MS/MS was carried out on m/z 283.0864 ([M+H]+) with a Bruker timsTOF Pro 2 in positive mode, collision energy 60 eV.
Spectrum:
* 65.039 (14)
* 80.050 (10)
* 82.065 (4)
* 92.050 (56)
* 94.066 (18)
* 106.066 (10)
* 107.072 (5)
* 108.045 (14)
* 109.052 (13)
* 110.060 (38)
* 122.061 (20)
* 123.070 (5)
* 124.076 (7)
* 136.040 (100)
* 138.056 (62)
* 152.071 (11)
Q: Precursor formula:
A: C11H15N4O3S+
Q: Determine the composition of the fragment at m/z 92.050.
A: C6H6N+
Q: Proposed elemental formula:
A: C11H14N4O3S
Q: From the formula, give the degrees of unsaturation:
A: 7
Q: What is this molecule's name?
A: 3-{[(3,4-dimethoxypyridin-2-yl)methyl]sulfanyl}-4-methyl-4,5-dihydro-1H-1,2,4-triazol-5-one
Q: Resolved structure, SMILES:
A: c1(CSc2n[nH]c(=O)n2C)nccc(OC)c1OC
